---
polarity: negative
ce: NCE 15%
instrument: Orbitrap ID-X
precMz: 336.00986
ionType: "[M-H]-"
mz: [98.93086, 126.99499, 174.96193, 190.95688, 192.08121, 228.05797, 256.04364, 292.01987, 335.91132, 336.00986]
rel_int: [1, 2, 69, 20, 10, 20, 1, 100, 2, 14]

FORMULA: C15H12ClNO4S
FRAGMENTS: 292.01987 C14H11ClNO2S-; 174.96193 C6H4ClO2S-
NEUTRAL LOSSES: CO2 (carbon dioxide) to 292.01987
GROUPS: carboxylic acid, aniline nitrogen, sulfonamide, benzene ring, aryl chloride
SMILES: O=C(O)c1cccc2c1N(S(=O)(=O)c1ccccc1Cl)CC2
